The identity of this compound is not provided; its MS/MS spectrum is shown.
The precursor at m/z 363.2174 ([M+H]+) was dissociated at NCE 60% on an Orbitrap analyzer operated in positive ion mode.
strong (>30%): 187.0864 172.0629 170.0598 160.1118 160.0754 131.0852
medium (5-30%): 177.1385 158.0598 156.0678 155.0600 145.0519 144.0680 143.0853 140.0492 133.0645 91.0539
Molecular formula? C22H26N4O
Identify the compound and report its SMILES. COc1ccc(-c2[nH]ncc2CN2CC(CN)C(c3ccccc3)C2)cc1
